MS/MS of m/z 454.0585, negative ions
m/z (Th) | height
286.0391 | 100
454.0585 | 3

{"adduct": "[M+Cl]-", "candidate_formulas": "C17H17N5O6S (-2.0 ppm), C13H24ClF5NO2PS (+4.0 ppm), C13H19ClN7O5P (+4.1 ppm); 117 CHNOPSFCl formulas within 5 ppm", "formula": "C17H17N5O6S", "smiles": "O=[N+]([O-])c1ccc(CSc2ncnc3c2ncn3C2OC(CO)C(O)C2O)cc1", "instrument": "Orbitrap ID-X", "collision_energy": "20% (normalized)"}
